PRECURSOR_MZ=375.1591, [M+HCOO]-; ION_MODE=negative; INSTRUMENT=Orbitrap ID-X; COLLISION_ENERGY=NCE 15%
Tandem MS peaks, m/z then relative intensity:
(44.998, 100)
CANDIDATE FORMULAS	C18H22F4O (+0.7 ppm), C15H26N2O4S (-1.3 ppm), C23H22O2 (-3.3 ppm), C14H29F2O2PS (+4.6 ppm); 24 CHNOPSFCl formulas within 5 ppm
FORMULA	C15H26N2O4S
SMILES	CC(=O)N1CCCC(C(=O)N2CCC(C)(C)S(=O)(=O)CC2)C1
